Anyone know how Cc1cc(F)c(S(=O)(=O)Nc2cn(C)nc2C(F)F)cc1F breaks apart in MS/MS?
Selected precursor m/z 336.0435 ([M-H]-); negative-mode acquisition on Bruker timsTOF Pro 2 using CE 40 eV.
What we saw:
big peaks [> 30 %]: 107.031 [C7H4F-],126.047 [C5H5FN3-],127.037 [C7H5F2-],190.998 [C7H5F2O2S-] | mid-size peaks [5–30 %]: 143.032,146.053 [C5H6F2N3-],217.046,237.014,281.009 [C11H5F2N3O2S-],296.033 [C12H8F2N3O2S-],301.015 [C11H6F3N3O2S-],336.045 [C12H10F4N3O2S-]
